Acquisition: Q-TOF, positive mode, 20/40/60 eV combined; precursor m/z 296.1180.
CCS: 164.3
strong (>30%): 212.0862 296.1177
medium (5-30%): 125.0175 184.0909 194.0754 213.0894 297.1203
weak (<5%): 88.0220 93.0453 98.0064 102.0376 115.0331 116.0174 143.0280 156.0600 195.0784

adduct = [M+H]+
candidate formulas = C12H17N5O2S (+1.4 ppm), C17H14FN3O (-4.6 ppm), C11H22ClN3O2S (-4.8 ppm), C6H17ClF3N7O (-9.5 ppm); 29 CHNOPSFCl formulas within 10 ppm
formula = C12H17N5O2S
fragments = 212.0862 C9H14N3OS+, 194.0754 C9H12N3S+, 125.0175 C5H5N2S+
smiles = Cc1noc(C2CC(O)CN2c2nc(C(C)C)ns2)n1
